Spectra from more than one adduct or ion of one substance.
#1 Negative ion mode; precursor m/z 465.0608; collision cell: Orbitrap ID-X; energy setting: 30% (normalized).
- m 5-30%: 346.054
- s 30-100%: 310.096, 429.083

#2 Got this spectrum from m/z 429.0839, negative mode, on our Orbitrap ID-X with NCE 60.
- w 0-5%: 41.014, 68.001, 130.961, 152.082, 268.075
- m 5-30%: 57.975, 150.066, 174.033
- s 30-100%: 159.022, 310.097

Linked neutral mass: 430.0914 from 465.0608 as [M+Cl]-; 430.0912 from 429.0839 as [M-H]-
1. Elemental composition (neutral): C15H22N6O3S3
2. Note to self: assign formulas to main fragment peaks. from the [M-H]- precursor, 57.975 CNS-
3. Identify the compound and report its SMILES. n1nc(NC(=O)C2CCN(S(=O)(=O)c3cn(CC)cn3)CC2)sc1SCC
4. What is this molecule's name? 1-[(1-ETHYL-1H-IMIDAZOL-4-YL)SULFONYL]-N-[5-(ETHYLSULFANYL)-1,3,4-THIADIAZOL-2-YL]PIPERIDINE-4-CARBOXAMIDE
